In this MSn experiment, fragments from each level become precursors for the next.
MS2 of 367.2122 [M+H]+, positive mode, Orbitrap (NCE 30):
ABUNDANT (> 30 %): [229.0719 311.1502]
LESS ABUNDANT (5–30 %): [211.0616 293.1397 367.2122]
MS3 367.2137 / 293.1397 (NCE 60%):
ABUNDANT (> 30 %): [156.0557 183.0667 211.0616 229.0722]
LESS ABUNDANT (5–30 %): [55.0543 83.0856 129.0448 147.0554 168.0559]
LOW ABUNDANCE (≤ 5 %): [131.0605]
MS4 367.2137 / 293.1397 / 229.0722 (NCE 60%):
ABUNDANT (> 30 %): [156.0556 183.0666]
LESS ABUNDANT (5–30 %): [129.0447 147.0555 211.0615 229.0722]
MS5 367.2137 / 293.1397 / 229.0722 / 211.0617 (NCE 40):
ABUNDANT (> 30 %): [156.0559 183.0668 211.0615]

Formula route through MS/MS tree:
C21H27N4O2+, minus C4H10O gives C17H17N4O+
Question: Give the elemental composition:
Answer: C21H26N4O2
Question: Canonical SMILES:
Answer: O=C(OC(C)CC)c1c(N)n(C2CCCCC2)c2nc3ccccc3nc12
